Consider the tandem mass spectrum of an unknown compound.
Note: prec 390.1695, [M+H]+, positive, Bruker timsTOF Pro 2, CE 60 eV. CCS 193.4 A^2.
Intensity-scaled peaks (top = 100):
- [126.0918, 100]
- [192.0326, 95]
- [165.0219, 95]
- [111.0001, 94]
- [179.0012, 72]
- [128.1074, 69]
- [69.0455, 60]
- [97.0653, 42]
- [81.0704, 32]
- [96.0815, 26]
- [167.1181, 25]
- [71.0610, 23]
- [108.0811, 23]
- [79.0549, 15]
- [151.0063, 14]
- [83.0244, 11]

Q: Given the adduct [M+H]+, what is the neutral mass? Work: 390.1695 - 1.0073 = 389.1622 Da.
Mass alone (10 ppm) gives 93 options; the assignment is C19H24ClN5O2, error +1.0 ppm, RDBE 10.
Can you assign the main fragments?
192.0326 C9H7ClN3+, loss of C10H18N2O2
179.0012 C8H4ClN2O+, loss of C11H21N3O
165.0219 C8H6ClN2+, loss of C11H19N3O2
126.0918 C7H12NO+, loss of C12H13ClN4O
111.0001 C6H4Cl+, loss of C13H21N5O2
Observed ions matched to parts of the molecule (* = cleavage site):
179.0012 *c1nc(-c2cccc(Cl)c2)no1
126.0918 *N1CCC2(CCOC2)C1
111.0001 *c1cccc(Cl)c1
Structure: C(=NC)(NCCc1nc(-c2cccc(Cl)c2)no1)N1CCC2(CCOC2)C1 (C19H24ClN5O2).
